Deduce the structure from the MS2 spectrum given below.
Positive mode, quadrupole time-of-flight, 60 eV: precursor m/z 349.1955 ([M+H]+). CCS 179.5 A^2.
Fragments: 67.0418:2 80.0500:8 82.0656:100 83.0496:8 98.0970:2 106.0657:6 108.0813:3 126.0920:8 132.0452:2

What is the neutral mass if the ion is [M+H]+? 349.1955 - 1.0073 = 348.1882 Da.
Accurate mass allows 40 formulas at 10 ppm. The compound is C19H28N2O2S (+3.1 ppm, 7 rings plus double bonds).
Fragment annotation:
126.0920 C7H12NO+, loss of C12H17NOS
106.0657 C7H8N+, loss of C12H21NO2S
83.0496 C5H7O+, loss of C14H22N2OS
82.0656 C5H8N+, loss of C14H21NO2S
80.0500 C5H6N+, loss of C14H23NO2S
Annotated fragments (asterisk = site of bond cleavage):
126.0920 *C(=O)CC1CCNCC1
106.0657 *Cc1cccc(N*)c1
83.0496 *C1CCOCC1
82.0656 *C1CCNCC1
The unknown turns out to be N-{3-[(oxan-4-ylsulfanyl)methyl]phenyl}-2-(piperidin-4-yl)acetamide; its formula is C19H28N2O2S and its SMILES is O1CCC(SCc2cccc(NC(=O)CC3CCNCC3)c2)CC1.
